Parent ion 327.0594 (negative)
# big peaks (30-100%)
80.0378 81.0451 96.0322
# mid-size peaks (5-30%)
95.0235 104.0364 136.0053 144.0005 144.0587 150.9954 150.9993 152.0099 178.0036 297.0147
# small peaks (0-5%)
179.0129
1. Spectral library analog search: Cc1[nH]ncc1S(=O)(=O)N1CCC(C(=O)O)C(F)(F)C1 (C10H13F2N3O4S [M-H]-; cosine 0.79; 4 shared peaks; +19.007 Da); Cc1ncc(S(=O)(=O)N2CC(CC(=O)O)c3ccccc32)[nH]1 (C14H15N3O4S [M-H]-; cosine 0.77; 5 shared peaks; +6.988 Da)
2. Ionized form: [M-H]-
3. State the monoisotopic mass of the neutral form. 328.0664
4. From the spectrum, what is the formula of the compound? C12H16N4O3S2
5. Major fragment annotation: 297.0147 C10H9N4O3S2-, 81.0451 C4H5N2-, 80.0378 C4H4N2-
6. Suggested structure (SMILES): Cc1ncc(S(=O)(=O)Nc2cccc(N=S(C)(C)=O)c2)[nH]1
7. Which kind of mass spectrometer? Bruker timsTOF Pro 2
8. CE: 60 eV
9. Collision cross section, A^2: 184.3
